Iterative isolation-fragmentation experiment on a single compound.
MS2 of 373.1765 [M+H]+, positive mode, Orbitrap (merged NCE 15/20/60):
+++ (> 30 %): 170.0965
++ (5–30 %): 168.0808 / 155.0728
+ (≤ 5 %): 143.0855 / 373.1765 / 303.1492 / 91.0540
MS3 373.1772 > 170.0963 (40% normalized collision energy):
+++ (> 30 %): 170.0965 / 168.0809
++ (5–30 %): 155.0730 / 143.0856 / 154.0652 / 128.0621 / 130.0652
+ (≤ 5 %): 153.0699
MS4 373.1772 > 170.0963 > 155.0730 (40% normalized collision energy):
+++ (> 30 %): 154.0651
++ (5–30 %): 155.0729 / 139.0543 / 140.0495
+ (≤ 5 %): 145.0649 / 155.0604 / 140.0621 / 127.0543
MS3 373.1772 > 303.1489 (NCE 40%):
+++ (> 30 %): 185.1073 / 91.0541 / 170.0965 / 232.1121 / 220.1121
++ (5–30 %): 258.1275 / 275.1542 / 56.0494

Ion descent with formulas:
C21H21N6O+ -(C9H9N5O)-> C12H12N+ -(CH3)-> C11H9N+
C21H21N6O+ -(CH2N4)-> C20H19N2O+
- Provide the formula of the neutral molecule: C21H20N6O
- Compound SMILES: O=C(NC1CCCc2c1[nH]c1ccccc21)C(c1ccccc1)n1cnnn1
- Compound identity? (2S)-2-phenyl-N-(2,3,4,9-tetrahydro-1H-carbazol-1-yl)-2-(1H-tetrazol-1-yl)acetamide
